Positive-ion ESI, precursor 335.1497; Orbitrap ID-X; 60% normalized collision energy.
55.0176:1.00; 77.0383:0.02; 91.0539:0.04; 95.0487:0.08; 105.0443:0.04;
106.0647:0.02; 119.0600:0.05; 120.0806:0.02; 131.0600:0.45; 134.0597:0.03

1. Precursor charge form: [M+H]+
2. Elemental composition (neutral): C19H18N4O2
3. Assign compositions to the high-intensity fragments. 131.0600 C8H7N2+, 119.0600 C7H7N2+, 105.0443 C6H5N2+, 91.0539 C7H7+, 55.0176 C3H3O+
4. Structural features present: urea, benzene ring
5. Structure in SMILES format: Cc1ccccc1NC(=O)N1CC(c2nc(-c3ccccc3)no2)C1
